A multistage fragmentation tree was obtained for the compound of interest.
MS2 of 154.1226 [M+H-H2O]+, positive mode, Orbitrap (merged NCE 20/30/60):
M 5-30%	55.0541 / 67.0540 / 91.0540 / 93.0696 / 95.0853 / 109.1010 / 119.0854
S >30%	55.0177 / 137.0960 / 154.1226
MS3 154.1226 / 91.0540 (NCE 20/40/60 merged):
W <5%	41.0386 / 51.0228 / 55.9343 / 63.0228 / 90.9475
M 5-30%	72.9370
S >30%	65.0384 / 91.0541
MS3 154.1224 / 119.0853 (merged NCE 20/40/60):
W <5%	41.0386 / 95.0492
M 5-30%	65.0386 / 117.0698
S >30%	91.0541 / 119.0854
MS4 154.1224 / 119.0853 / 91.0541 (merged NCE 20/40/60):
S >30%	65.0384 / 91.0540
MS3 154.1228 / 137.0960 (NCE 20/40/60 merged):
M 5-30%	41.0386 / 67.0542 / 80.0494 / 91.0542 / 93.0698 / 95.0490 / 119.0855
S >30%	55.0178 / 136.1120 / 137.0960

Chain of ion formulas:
C9H16NO+, minus C2H9NO gives C7H7+
C9H16NO+, minus H5NO gives C9H11+, minus C2H4 gives C7H7+
C9H16NO+, minus H3N gives C9H13O+
- Neutral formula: C9H17NO2
- Report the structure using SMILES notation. NCC1(CC(=O)O)CCCCC1
- Compound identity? gabapentin
